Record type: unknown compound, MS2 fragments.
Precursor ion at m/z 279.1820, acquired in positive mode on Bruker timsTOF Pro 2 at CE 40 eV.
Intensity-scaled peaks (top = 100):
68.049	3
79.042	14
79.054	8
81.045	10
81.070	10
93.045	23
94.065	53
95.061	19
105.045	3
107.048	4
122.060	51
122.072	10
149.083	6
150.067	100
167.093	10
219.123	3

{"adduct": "[M+H]+", "formula": "C14H22N4O2", "smiles": "COC1(C(C)NC(=O)c2ccc(N(C)C)nn2)CCC1", "name": "6-(dimethylamino)-N-[1-(1-methoxycyclobutyl)ethyl]pyridazine-3-carboxamide"}
